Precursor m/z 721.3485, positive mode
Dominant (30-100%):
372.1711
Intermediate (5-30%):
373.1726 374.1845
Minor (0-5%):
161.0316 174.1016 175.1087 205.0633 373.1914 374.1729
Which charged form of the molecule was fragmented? [2M+Na]+
Which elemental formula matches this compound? C18H24FN3O3
Compound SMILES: CC(C)(CNC(=O)NCCCN1C(=O)CCC1=O)c1ccccc1F
Compound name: 3-[3-(2,5-dioxopyrrolidin-1-yl)propyl]-1-[2-(2-fluorophenyl)-2-methylpropyl]urea
Instrument: Bruker timsTOF Pro 2
Collision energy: 60 eV
Collision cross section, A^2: 264.6
